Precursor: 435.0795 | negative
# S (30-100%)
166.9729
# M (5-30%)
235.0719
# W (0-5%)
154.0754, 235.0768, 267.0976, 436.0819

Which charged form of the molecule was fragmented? [M-H]-. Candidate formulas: C20H21ClN2O5S (+1.8 ppm), C24H15F3N2OS (+2.4 ppm), C12H16ClF2N10O2P (+3.6 ppm), C16H27Cl2FO6S (-5.0 ppm); 330 CHNOPSFCl formulas within 10 ppm. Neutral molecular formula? C20H21ClN2O5S. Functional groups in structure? ester; amide; methoxy; benzene ring; pyrrolidine; thiophene; aryl chloride. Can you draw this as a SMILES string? COC(=O)C12CCOCC1CN(C(=O)CNC(=O)c1sc3ccccc3c1Cl)C2. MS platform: Bruker timsTOF Pro 2. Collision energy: 20/40/60 eV combined. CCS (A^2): 199.6.
